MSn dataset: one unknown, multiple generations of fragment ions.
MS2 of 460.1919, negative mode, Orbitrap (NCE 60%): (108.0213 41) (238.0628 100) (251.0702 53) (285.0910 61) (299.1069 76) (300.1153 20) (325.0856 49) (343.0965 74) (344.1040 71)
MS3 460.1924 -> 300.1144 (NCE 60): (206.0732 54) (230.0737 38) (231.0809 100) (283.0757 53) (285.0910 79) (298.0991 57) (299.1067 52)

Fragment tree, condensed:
C28H27FNO4- -(C7H11FNO2)-> C21H16O2-
Q: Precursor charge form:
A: [M-H]-
Q: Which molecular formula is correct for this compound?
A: C28H28FNO4
Q: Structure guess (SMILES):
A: CC1=C(c2cccc(O)c2)C(c2ccc(OCCN3CC(CF)C3)cc2)Oc2ccc(O)cc21
